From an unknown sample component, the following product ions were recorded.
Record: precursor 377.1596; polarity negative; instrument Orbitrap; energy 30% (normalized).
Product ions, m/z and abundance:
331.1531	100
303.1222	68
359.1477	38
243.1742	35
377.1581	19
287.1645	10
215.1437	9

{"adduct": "[M+HCOO]-", "formula": "C19H24O5", "np_class": "Terpenoids > Diterpenoids > Gibberellins", "smiles": "C=C1CC23CC1CCC2C12OC(=O)C(C)(CCC1O)C2C3C(=O)O", "name": "Gibberellin A61", "reported_from": "Prunus persica, Eriobotrya japonica"}
